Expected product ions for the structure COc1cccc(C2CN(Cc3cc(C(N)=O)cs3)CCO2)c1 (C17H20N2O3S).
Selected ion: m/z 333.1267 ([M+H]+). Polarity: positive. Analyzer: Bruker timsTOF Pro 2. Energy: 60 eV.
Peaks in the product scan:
113.0061	100
140.0170	29
85.0115	29
97.0113	12
94.9955	12
112.0222	5
122.9906	4
68.9803	3
78.0347	2
CCS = 186.3
